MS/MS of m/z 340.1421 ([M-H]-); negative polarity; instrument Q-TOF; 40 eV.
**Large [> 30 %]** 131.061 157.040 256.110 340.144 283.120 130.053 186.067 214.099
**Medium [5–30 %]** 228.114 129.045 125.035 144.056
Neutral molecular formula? C17H19N5O3
Top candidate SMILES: Cc1nnc(C2CN(C(=O)Cc3ccc4cn[nH]c4c3)CC(C)O2)o1
